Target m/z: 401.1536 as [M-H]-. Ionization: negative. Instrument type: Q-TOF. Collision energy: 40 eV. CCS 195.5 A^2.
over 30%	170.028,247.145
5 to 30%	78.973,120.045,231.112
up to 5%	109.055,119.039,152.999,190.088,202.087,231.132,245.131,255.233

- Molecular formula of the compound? C21H26N2O4S
- Which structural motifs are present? amide; methoxy; sulfonamide; benzene ring; piperidine
- Resolved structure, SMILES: COc1ccc(CNC(=O)C2CCN(S(=O)(=O)Cc3ccccc3)CC2)cc1
- Which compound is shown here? 1-benzylsulfonyl-N-[(4-methoxyphenyl)methyl]piperidine-4-carboxamide
